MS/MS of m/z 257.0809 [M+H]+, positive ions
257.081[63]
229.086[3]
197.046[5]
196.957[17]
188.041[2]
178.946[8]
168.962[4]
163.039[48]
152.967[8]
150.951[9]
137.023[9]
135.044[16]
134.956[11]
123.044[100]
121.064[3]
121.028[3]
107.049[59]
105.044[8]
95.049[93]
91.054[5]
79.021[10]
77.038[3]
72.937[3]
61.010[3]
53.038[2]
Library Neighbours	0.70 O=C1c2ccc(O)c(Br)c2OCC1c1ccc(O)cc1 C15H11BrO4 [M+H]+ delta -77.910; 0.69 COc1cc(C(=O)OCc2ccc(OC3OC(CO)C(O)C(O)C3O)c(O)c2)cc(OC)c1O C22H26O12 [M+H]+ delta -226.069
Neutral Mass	256.0736
Formula	C15H12O4
Fragments	229.086 C14H13O3+, 163.039 C9H7O3+, 137.023 C7H5O3+, 135.044 C8H7O2+, 123.044 C7H7O2+, 107.049 C7H7O+, 95.049 C6H7O+, 91.054 C7H7+
Diagnostic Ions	91.054 = benzyl/tropylium; 77.038 = phenyl
Class	Phenylpropanoids and polyketides > Isoflavonoids > Isoflavans
Np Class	Shikimates and Phenylpropanoids / Isoflavonoids / Isoflavanones
Smiles	O=C1c2ccc(O)cc2OCC1c1ccc(O)cc1
Name	s-dihydrodaidzein
Instrument	Orbitrap ID-X
Collision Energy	NCE 20/30/60 merged
